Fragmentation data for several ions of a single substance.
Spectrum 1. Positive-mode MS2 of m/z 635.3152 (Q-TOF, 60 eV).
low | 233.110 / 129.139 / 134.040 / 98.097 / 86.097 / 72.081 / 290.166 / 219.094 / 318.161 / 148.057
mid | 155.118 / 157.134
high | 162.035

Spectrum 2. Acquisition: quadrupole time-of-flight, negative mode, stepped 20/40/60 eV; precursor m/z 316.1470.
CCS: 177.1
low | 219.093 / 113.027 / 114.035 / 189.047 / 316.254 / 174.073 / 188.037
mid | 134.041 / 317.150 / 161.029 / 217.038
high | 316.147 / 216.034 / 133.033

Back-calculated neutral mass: 317.1540 from 635.3152 as [2M+H]+; 317.1543 from 316.1470 as [M-H]-.
1. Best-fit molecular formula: C17H20FN3O2
2. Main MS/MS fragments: from the [M-H]- precursor, 219.093 C12H12FN2O-, 216.034 C11H5FN2O2-, 161.029 C9H4FNO-, 134.041 C8H5FN-, 133.033 C8H4FN-
3. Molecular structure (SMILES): CCCN1CCCN(C(=O)c2cc3c(F)cccc3[nH]2)CC1=O
4. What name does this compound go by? 4-(4-fluoro-1H-indole-2-carbonyl)-1-propyl-1,4-diazepan-2-one
